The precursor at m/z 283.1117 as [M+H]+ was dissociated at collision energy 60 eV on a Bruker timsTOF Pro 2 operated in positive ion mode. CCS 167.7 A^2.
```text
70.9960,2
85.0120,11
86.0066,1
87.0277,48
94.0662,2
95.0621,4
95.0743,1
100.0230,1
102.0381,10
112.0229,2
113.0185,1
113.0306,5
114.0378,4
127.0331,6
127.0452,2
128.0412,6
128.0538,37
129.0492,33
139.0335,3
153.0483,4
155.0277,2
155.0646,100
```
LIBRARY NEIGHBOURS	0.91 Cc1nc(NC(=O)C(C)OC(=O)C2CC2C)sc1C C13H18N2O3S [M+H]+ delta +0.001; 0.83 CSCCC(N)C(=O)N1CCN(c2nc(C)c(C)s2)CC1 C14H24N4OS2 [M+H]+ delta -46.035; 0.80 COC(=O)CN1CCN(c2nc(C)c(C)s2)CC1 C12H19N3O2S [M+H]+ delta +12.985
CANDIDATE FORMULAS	C13H18N2O3S (+2.2 ppm), C11H20FO5P (+4.2 ppm), C9H17F2N4O2P (-4.6 ppm), C14H19O4P (+8.3 ppm), C13H21ClF2S (+8.4 ppm); 30 CHNOPSFCl formulas within 10 ppm
FORMULA	C13H18N2O3S
FRAGMENTS	155.0646 C7H11N2S+, 153.0483 C7H9N2S+, 139.0335 C6H7N2S+, 129.0492 C5H9N2S+, 128.0412 C5H8N2S+, 127.0331 C5H7N2S+, 114.0378 C5H8NS+, 113.0306 C5H7NS+
SMILES	Cc1nc(NC(=O)C(C)OC(=O)C2CCC2)sc1C
NAME	1-[(4,5-dimethyl-1,3-thiazol-2-yl)carbamoyl]ethyl cyclobutanecarboxylate
